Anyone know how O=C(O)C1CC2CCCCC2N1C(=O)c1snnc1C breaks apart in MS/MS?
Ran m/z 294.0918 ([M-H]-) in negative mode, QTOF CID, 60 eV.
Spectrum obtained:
70.9965 : 526 | 92.0512 : 79 "C6H6N-" | 96.0042 : 164 | 98.9909 : 612 | 110.0079 : 138 | 111.0271 : 971 | 118.0645 : 70 "C8H8N-" | 120.0799 : 201 | 122.0973 : 95 "C8H12N-" | 126.0009 : 279 | 127.0096 : 191 | 139.0583 : 1000 | 140.0187 : 605 | 146.0954 : 179 | 154.0705 : 311 | 156.0849 : 725 | 160.1119 : 91 | 194.0940 : 107 | 222.0957 : 66 | 232.0955 : 68
CCS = 165.7
